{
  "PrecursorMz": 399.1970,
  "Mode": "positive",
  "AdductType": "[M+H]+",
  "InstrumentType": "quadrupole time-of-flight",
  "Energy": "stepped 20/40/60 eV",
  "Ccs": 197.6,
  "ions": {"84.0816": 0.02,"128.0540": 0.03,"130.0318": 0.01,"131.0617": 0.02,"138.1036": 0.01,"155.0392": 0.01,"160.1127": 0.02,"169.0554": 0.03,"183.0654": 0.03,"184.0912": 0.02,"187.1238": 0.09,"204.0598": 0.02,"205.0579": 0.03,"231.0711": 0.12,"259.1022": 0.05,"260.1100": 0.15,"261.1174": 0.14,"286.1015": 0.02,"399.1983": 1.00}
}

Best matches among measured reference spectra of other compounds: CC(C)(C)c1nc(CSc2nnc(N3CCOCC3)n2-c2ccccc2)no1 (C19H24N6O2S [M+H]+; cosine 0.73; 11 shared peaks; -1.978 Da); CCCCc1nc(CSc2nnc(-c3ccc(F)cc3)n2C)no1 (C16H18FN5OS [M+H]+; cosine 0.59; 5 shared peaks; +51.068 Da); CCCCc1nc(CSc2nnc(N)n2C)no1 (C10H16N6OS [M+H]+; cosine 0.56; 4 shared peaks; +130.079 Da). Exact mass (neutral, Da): 398.1889. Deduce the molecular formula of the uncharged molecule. C20H26N6OS. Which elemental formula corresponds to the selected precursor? C20H27N6OS+. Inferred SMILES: CC(C)Cc1nc(CSc2nnc(N3CCCCC3)n2-c2ccccc2)no1.
